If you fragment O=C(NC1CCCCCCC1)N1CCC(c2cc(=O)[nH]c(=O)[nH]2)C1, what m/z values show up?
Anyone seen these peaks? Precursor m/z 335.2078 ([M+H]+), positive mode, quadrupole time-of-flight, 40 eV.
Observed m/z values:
STRONG: 208.0717	165.0668	153.0659. MEDIUM: 182.0941	110.0595. WEAK: 183.0932	166.0611	147.0701	137.0726	137.0449	122.0605	108.0439	95.0496	94.0654	92.0494	67.0544.
CCS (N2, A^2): 185.3
